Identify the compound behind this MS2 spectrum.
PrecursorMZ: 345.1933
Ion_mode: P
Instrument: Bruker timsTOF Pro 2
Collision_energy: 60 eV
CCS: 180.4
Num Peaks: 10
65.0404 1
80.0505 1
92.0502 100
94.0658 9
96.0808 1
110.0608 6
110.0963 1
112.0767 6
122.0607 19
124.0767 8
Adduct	[M+H]+
Precursor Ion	C18H25N4O3+
Formula	C18H24N4O3
Rdbe	9
Groups	alcohol, methoxy, tertiary amine, pyridine, piperidine
Smiles	c1cncc(CN2CCCC(O)(Cc3nc(C4CC4)no3)C2)c1OC
